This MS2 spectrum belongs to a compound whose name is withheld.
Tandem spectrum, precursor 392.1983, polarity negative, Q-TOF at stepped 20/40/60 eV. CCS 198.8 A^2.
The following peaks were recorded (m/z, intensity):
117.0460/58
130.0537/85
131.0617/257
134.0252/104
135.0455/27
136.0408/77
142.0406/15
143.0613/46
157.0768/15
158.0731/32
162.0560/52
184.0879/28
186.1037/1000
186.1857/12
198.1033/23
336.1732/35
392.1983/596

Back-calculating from [M-H]-, 392.1983 + 1.0073 yields a neutral mass of 393.2056 Da.
10 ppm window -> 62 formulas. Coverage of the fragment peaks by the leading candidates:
C23H27N3O3 +0.9 ppm, 100%
C16H27N9OS -0.9 ppm, 100%
C18H28ClN7O +3.0 ppm, 100%
Coverage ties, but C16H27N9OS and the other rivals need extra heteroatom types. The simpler C23H27N3O3 is right (+0.9 ppm; RDBE 12).
Product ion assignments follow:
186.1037 C11H12N3-, loss of C12H14O3
162.0560 C9H8NO2-, loss of C14H18N2O
131.0617 C8H7N2-, loss of C15H19NO3
130.0537 C8H6N2-, loss of C15H20NO3
117.0460 C7H5N2-, loss of C16H21NO3
Identification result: 4-{[2-(1H-1,3-benzodiazol-2-yl)pyrrolidin-1-yl]methyl}-2-ethoxyphenyl propanoate (C23H27N3O3) with SMILES CCOc1cc(CN2CCCC2c2nc3ccccc3[nH]2)ccc1OC(=O)CC.
